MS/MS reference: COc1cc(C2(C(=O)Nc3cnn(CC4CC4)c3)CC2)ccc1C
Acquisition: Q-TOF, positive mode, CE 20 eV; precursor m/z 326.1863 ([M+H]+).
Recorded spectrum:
326.1871 100
284.1401 9
272.1401 43
243.1379 3
215.1439 4
189.0916 6
173.0966 3
161.0973 41
Collision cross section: 191.1
